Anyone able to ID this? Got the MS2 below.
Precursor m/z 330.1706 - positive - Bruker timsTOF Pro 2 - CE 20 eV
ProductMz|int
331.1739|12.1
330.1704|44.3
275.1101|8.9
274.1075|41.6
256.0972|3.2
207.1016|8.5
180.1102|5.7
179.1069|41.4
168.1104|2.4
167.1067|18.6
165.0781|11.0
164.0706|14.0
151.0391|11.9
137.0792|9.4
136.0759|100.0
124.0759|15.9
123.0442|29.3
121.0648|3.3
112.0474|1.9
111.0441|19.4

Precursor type [M+H]+; M(neutral) = 330.1706 - 1.0073 = 329.1633 Da.
35 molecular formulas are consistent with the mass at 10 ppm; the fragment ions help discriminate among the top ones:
C16H24FNO5 -1.6 ppm, 73%
C19H23NO4 +1.9 ppm, 86%
C13H24N5O3P +5.0 ppm, 77%
C12H20FN7O3 +6.6 ppm, 80%
Final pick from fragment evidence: C19H23NO4, at +1.9 ppm, RDBE 9.
Breaking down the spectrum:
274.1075 C15H16NO4+, loss of butene (C4H8)
179.1069 C11H15O2+, loss of C8H9NO2
167.1067 C10H15O2+, loss of C9H9NO2
164.0706 C9H10NO2+, loss of C10H14O2
151.0391 C8H7O3+, loss of C11H17NO
136.0759 C8H10NO+, loss of C11H14O3
124.0759 C7H10NO+, loss of C12H14O3
123.0442 C7H7O2+, loss of C12H17NO2
111.0441 C6H7O2+, loss of C13H17NO2
The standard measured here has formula C19H23NO4 and structure COc1ccc(NC(=O)COc2cccc(OCC(C)C)c2)cc1.
